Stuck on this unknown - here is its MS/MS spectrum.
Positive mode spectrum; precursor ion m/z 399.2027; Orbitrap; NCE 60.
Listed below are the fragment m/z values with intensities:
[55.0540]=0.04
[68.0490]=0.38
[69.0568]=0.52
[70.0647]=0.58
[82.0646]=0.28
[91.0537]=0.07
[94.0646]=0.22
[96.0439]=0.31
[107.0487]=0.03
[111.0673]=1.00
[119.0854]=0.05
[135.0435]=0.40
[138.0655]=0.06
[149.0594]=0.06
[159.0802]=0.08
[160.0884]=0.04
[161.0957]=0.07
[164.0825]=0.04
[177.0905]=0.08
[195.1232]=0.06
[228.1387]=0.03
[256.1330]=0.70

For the [M+H]+ case the neutral comes to 399.2027 - 1.0073 = 398.1954 Da.
5 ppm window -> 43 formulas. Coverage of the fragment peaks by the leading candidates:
C21H26N4O4 0.0 ppm, 100%
C15H27N8O3P +2.6 ppm, 100%
C14H23FN10O3 +3.9 ppm, 100%
Coverage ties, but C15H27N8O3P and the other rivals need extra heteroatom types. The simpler C21H26N4O4 is right (0.0 ppm; RDBE 11).
Assigned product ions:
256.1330 C16H18NO2+, loss of C5H9N3O2
159.0802 C11H11O+, loss of C10H16N4O3
135.0435 C8H7O2+, loss of C13H20N4O2
96.0439 C5H6NO+, loss of C16H21N3O3
94.0646 C6H8N+, loss of C15H19N3O4
82.0646 C5H8N+, loss of C16H19N3O4
70.0647 C4H8N+, loss of C17H19N3O4; pyrrolinium (proline/pyrrolidine immonium)
69.0568 C4H7N+, loss of C17H20N3O4
68.0490 C4H6N+, loss of C17H21N3O4
Matched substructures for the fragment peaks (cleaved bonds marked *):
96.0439 *C(=O)N1CCC(*)C1
70.0647 *C1CCN(*)C1
69.0568 *C1CCN(*)C1
68.0490 *C1CCN(*)C1
Solution: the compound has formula C21H26N4O4 and SMILES CC(=O)Nc1cnn(C2CCN(C(=O)COc3cccc4c3OC(C)(C)C4)C2)c1.
